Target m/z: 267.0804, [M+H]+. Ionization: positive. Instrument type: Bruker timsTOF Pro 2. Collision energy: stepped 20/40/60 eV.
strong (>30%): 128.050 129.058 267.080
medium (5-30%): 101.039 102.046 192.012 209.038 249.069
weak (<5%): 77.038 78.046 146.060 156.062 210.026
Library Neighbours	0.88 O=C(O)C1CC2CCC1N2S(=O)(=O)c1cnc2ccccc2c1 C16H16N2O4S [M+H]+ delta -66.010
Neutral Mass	266.0725
Candidate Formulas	C12H14N2O3S (+2.3 ppm), C7H14F4N2O2S (+7.2 ppm), C13H15O4P (+8.7 ppm), C6H14ClF3N4O2 (-9.8 ppm); 32 CHNOPSFCl formulas within 10 ppm
Formula	C12H14N2O3S
Fragments	192.012 C9H6NO2S+, 129.058 C9H7N+, 128.050 C9H6N+
Smiles	CC(O)CNS(=O)(=O)c1cccc2ccncc12
Name	N-[(2R)-2-hydroxypropyl]isoquinoline-8-sulfonamide
